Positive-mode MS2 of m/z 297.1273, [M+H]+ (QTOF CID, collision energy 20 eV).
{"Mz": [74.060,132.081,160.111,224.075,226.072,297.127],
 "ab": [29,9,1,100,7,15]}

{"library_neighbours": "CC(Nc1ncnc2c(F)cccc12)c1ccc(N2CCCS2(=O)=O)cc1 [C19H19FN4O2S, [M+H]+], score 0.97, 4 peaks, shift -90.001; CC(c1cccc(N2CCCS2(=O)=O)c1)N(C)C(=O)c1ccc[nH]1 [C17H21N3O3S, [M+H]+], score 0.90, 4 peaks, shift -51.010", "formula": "C14H20N2O3S", "fragments": "224.075 C11H14NO2S+; 132.081 C9H10N+; 74.060 C3H8NO+", "name": "N-{1-[3-(1,1-dioxo-1lambda6,2-thiazolidin-2-yl)phenyl]ethyl}-N-methylacetamide", "smiles": "CC(=O)N(C)C(C)c1cccc(N2CCCS2(=O)=O)c1"}
